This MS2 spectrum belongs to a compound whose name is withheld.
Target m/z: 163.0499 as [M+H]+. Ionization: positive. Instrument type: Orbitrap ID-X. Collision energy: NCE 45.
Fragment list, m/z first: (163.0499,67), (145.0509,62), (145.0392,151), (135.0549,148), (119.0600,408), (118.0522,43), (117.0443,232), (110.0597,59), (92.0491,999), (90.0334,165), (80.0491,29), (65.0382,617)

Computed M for [M+H]+: 163.0499 - 1.0073 = 162.0426
Lone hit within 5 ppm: C8H6N2O2; error -1.9 ppm; RDBE 7.
Interpreting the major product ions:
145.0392 C8H5N2O+, loss of water (H2O)
135.0549 C7H7N2O+, loss of carbon monoxide (CO)
119.0600 C7H7N2+, loss of carbon dioxide (CO2)
118.0522 C7H6N2+, loss of CHO2
117.0443 C7H5N2+, loss of formic acid (or H2O + CO) (CH2O2)
Pieces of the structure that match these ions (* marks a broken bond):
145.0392 *C(=O)c1cccc2[nH]ncc12
119.0600 *c1cccc2[nH]ncc12
118.0522 *c1cccc2[nH]ncc12
117.0443 *c1cccc2[nH]ncc12
The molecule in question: 1H-Indazole-4-carboxylic Acid (C8H6N2O2), SMILES O=C(O)c1cccc2[nH]ncc12.
